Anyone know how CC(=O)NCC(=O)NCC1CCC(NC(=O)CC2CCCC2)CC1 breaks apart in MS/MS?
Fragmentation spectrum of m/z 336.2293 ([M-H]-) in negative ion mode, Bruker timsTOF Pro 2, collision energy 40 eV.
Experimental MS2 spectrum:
Tall (over 30%): 126.092	167.118	294.218. Medium (5 to 30%): 73.041	294.213. Short (up to 5%): 336.229	295.230.
CCS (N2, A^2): 189.3
